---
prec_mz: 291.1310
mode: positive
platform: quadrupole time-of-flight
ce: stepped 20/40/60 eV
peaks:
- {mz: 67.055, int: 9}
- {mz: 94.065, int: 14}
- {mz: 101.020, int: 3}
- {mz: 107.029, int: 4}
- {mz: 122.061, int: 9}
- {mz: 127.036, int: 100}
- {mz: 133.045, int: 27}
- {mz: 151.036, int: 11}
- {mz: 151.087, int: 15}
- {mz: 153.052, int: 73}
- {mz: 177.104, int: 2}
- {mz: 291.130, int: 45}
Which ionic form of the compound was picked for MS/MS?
[M+H-H2O]+
What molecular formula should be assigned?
C16H18F2N2O2
Looking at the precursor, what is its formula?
C16H17F2N2O+
What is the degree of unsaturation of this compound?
8
Which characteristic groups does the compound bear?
amide, alcohol, nitrile, benzene ring, aryl fluoride
Structure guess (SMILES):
N#CC1(C(=O)NCC(O)Cc2ccc(F)cc2F)CCCC1
